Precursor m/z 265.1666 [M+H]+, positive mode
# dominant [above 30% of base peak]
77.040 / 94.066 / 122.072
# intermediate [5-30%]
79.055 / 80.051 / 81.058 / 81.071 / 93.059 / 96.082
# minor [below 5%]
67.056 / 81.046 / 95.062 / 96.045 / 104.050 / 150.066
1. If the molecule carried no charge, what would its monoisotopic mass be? 264.1586
2. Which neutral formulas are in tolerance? C13H20N4O2 (+2.6 ppm), C8H21ClN8 (+5.9 ppm), C12H24O6 (+7.7 ppm); 7 CHNOPSFCl formulas within 10 ppm
3. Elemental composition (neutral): C13H20N4O2
4. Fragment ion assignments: 122.072 C6H8N3+, 96.082 C6H10N+, 94.066 C6H8N+, 93.059 C6H7N+, 81.071 C6H9+, 81.058 C5H7N+, 80.051 C5H6N+, 79.055 C6H7+
5. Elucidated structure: CC1(CNC(=O)C2CCc3[nH]nnc3C2)CCOC1
6. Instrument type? Bruker timsTOF Pro 2
7. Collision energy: 60 eV
8. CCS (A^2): 161.3
